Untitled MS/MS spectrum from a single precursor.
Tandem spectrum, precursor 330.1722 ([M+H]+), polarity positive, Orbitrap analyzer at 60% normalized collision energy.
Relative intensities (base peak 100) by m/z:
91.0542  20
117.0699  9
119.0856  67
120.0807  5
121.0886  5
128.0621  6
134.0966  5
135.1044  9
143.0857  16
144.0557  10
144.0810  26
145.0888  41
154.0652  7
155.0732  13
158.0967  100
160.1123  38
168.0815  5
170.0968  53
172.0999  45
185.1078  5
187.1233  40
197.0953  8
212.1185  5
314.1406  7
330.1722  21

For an [M+H]+ ion, the uncharged species has mass 330.1722 - 1.0073 = 329.1649 Da.
How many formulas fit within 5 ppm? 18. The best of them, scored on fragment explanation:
C17H20FN5O -0.8 ppm, 100%
C20H19N5 +2.7 ppm, 100%
C19H24ClN3 -2.9 ppm, 99%
C14H21F2N5O2 -4.3 ppm, 82%
C12H23N7O2S +4.6 ppm, 82%
Rather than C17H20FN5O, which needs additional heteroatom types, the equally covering C20H19N5 is selected (+2.7 ppm, RDBE 14).
So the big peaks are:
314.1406 C19H16N5+, loss of CH4
197.0953 C12H11N3+, loss of C8H9N2
135.1044 C9H13N+, loss of C11H7N4
134.0966 C9H12N+, loss of C11H8N4
121.0886 C8H11N+, loss of C12H9N4
119.0856 C9H11+, loss of C11H9N5
117.0699 C9H9+, loss of C11H11N5
Cleaved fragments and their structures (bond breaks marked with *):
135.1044 *Nc1c(C)cc(C)cc1C
134.0966 *Nc1c(C)cc(C)cc1C
119.0856 *c1c(C)cc(C)cc1C
117.0699 *c1c(C)cc(C)cc1C
Chemical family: Benzonitriles
Our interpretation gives Dapivirine (C20H19N5): c1(C#N)ccc(Nc2nccc(Nc3c(C)cc(C)cc3C)n2)cc1
